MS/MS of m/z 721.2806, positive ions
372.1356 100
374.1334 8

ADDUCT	[2M+Na]+
FORMULA	C17H23N3O3S
INSTRUMENT	Bruker timsTOF Pro 2
COLLISION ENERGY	40 eV
CCS	263.5
